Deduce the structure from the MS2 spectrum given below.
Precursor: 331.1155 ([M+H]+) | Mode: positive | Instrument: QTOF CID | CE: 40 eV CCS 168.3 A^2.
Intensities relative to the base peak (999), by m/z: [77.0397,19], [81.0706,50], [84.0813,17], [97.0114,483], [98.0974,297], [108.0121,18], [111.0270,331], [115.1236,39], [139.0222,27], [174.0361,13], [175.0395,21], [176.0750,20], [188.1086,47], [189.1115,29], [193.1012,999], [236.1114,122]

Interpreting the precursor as [M+H]+ gives M = 331.1155 - 1.0073, i.e. 330.1082 Da.
Formula: C14H22N2O3S2, +3.1 ppm, RDBE 5 (one of 72 candidates at 10 ppm).
Going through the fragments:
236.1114 C13H18NOS+, loss of CH5NO2S
193.1012 C7H17N2O2S+, loss of C7H6OS
111.0270 C6H7S+, loss of C8H16N2O3S
98.0974 C6H12N+, loss of C8H11NO3S2
97.0114 C5H5S+, loss of C9H18N2O3S
Putative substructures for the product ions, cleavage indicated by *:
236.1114 *CC1CCCCN1C(=O)CCc1ccsc1
193.1012 *N1CCCCC1CNS(C)(=O)=O
111.0270 *CCc1ccsc1
98.0974 *CC1CCCCN1*
Hit: N-({1-[3-(thiophen-3-yl)propanoyl]piperidin-2-yl}methyl)methanesulfonamide, C14H22N2O3S2, CS(=O)(=O)NCC1CCCCN1C(=O)CCc1ccsc1
